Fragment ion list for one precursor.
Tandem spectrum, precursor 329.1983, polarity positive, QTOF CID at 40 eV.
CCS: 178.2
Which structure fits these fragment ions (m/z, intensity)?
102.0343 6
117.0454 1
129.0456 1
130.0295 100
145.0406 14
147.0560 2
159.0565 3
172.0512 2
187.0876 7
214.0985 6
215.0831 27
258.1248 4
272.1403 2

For [M+H]+ the neutral molecule weighs 329.1983 - 1.0073 = 328.1910.
We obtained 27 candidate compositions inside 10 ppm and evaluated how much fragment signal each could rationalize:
C11H24N10S +1.3 ppm, 23%
C10H26ClFN8O +2.5 ppm, 35%
C9H26FN8O2P +3.0 ppm, 27%
C18H24N4O2 +3.3 ppm, 100%
C13H25ClN8 +6.0 ppm, 80%
The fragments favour C18H24N4O2 (+3.3 ppm; RDBE 9).
Here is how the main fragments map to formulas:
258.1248 C14H16N3O2+, loss of C4H9N
215.0831 C12H11N2O2+, loss of C6H14N2
214.0985 C12H12N3O+, loss of C6H13NO
187.0876 C11H11N2O+, loss of C7H14N2O
159.0565 C9H7N2O+, loss of C9H18N2O
145.0406 C8H5N2O+, loss of C10H20N2O
130.0295 C8H4NO+, loss of C10H21N3O
Bond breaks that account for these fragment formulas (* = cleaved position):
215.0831 *C(=O)c1nn(CCC)c(=O)c2ccccc12
187.0876 *c1nn(CCC)c(=O)c2ccccc12
159.0565 *Cn1nc(*)c2ccccc2c1=O
145.0406 *c1nn(*)c(=O)c2ccccc12
The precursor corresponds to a C18H24N4O2 species with structure CCCn1nc(C(=O)N2CCN(C)CC2C)c2ccccc2c1=O.
Chiral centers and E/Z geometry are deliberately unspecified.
